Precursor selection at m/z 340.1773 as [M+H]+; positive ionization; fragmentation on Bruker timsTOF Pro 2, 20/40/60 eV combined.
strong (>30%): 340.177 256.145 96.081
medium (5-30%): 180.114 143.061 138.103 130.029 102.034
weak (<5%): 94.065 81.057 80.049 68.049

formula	C18H21N5O2
smiles	c1(C#N)ccc(C(=O)N(C)C2CCCN(Cc3noc(C)n3)C2)cc1
